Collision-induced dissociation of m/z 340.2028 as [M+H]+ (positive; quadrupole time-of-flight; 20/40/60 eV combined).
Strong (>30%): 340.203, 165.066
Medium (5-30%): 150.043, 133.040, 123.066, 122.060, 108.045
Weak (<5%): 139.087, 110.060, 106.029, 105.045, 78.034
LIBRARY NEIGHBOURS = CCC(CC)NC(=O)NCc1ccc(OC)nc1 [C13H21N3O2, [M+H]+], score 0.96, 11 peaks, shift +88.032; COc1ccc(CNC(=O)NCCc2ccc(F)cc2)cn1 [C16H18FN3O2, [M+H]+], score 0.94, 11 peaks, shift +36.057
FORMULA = C20H25N3O2
FRAGMENTS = 165.066 C8H9N2O2+, 150.043 C7H6N2O2+, 139.087 C7H11N2O+, 133.040 C7H5N2O+, 122.060 C7H8NO+, 108.045 C6H6NO+, 105.045 C6H5N2+
SMILES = COc1ccc(CNC(=O)NC2CCC(c3ccccc3)CC2)cn1
